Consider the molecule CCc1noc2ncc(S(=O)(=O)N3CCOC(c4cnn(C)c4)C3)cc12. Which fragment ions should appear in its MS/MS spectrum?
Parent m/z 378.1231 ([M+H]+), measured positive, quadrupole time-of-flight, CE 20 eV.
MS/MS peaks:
83.0620 (5), 125.0718 (3), 136.0878 (4), 164.0826 (3), 166.0983 (3), 167.1060 (50), 213.0337 (3), 254.0600 (7), 296.0707 (5), 350.0926 (14), 378.1242 (100)
CCS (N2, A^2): 194.6
